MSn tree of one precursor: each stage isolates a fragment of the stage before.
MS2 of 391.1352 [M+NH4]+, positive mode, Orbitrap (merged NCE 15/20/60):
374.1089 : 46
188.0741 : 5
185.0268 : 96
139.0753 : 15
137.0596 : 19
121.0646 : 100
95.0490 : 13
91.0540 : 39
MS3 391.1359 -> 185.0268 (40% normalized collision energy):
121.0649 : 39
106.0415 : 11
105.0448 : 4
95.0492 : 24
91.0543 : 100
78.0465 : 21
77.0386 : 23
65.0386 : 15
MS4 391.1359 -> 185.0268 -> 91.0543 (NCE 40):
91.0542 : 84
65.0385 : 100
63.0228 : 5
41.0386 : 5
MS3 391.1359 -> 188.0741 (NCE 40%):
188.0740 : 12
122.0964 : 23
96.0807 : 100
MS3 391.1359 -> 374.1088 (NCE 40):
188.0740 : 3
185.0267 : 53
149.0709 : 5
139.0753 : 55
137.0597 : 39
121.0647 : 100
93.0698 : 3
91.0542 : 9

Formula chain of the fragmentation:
C16H27N2O5S2+ -(C8H18N2O2S)-> C8H9O3S+ -(CH2O3S)-> C7H7+
C16H27N2O5S2+ -(C8H13NO3S)-> C8H14NO2S+
C16H27N2O5S2+ -(H3N)-> C16H24NO5S2+
FORMULA	C16H23NO5S2
SMILES	C1CCN(S(=O)(=O)c2ccc(OC)cc2C)CC12CCS(=O)(=O)C2
